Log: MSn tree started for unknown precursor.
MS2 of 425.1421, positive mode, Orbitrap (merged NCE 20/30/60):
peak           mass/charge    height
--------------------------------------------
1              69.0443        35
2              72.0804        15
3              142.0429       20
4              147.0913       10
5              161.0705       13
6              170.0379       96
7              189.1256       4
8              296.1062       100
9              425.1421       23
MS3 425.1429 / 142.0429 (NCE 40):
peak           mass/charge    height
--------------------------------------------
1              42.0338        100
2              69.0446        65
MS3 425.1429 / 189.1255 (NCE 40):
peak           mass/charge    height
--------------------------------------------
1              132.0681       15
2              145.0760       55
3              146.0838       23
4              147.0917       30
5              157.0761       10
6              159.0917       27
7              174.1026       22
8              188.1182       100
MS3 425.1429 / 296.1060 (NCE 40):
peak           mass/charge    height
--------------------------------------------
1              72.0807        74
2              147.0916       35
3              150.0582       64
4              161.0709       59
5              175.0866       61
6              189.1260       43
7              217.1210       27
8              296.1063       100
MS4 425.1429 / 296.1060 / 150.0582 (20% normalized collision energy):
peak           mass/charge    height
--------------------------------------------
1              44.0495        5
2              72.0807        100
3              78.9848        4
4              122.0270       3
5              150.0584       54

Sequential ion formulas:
C17H25N6O3S2+, minus C12H17N3O3S gives C5H8N3S+
C17H25N6O3S2+, minus C6H10N3O3S2 gives C11H15N3+
C17H25N6O3S2+, minus C4H7N3S gives C13H18N3O3S+, minus C8H6N2O gives C5H12NO2S+
ADDUCT: [M+H]+
FORMULA: C17H24N6O3S2
SMILES: Cc1nnc(SCC(=O)Nc2ccccc2N2CCN(S(C)(=O)=O)CC2)n1C
NAME: 2-[(4,5-dimethyl-4H-1,2,4-triazol-3-yl)sulfanyl]-N-{2-[4-(methylsulfonyl)-1-piperazinyl]phenyl}acetamide
